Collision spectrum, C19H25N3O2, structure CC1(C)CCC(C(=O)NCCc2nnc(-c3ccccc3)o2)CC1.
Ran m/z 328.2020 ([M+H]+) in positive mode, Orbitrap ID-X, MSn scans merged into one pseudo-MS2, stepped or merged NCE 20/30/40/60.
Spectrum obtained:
- major (above 30% of base peak): 161.0708 [C9H9N2O+],173.0709 [C10H9N2O+],95.0490 [C6H7O+],105.0334,119.0603 [C7H7N2+],51.0229 [C4H3+],190.0973 [C10H12N3O+],77.0385 [C6H5+]
